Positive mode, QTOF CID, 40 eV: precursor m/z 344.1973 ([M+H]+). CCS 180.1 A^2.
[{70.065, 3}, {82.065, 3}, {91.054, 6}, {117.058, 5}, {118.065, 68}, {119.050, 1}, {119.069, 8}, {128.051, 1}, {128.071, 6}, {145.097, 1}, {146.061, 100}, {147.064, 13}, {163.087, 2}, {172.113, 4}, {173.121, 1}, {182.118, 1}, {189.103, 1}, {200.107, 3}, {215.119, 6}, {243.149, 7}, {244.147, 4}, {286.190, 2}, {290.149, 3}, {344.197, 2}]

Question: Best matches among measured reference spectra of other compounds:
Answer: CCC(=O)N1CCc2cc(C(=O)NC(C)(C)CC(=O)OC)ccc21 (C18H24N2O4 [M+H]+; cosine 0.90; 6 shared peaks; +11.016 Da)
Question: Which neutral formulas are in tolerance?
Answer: C12H25N9OS (-0.7 ppm), C19H25N3O3 (+1.3 ppm), C12H22FN9O2 (+5.8 ppm); 38 CHNOPSFCl formulas within 10 ppm
Question: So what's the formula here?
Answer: C19H25N3O3
Question: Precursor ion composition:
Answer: C19H26N3O3+
Question: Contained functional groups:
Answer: carboxylic acid, amide, tertiary amine, pyridine
Question: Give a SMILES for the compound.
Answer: O=C(O)CN(CC1CC1)C1CC(NC(=O)C2CC2c2cccnc2)C1
